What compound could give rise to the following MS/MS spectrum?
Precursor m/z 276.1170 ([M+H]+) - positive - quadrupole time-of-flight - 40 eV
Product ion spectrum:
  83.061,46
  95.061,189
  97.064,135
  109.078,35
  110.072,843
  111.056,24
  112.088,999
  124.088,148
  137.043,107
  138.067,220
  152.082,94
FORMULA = C14H17N3OS
SMILES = c1ccc(SCC(=O)Nc2cc(C)nn2C)c(C)c1
NAME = N-(1,3-dimethyl-1H-pyrazol-5-yl)-2-[(2-methylphenyl)sulfanyl]acetamide
